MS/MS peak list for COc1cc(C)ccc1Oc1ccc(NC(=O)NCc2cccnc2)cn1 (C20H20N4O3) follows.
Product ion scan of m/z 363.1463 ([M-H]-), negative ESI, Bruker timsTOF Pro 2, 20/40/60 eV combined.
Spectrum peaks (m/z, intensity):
108.034:94 214.074:11 229.098:100 363.144:3
